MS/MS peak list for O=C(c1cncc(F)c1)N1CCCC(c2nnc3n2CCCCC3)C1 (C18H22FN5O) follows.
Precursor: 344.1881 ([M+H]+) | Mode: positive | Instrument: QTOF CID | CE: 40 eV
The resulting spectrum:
m/z (Th) = 96.0251; 124.0199; 148.0874; 190.1344; 192.1500; 204.1501; 219.1612; 344.1890
Relative intensity = 123; 390; 76; 66; 192; 469; 119; 999
ann = C5H3FN+; C6H3FNO+; C8H10N3+; C11H16N3+; C11H18N3+; -; -; C18H23FN5O+
Collision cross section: 182.8
